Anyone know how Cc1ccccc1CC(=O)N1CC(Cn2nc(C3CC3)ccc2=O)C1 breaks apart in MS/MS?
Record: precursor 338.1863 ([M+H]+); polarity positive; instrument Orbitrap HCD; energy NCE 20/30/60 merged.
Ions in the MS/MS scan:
70.0649: 196 = C4H8N+; 95.0494: 123 = C6H7O+; 105.0700: 424 = C8H9+; 110.0480: 52 = C5H6N2O+; 121.0526: 51 = C7H7NO+; 137.0709: 110 = C7H9N2O+; 149.0714: 137 = C8H9N2O+; 177.1024: 67 = C10H13N2O+; 189.1023: 634 = C11H13N2O+; 202.1226: 149 = C13H16NO+; 206.1285: 95 = C11H16N3O+; 207.1129: 417; 338.1859: 999 = C20H24N3O2+
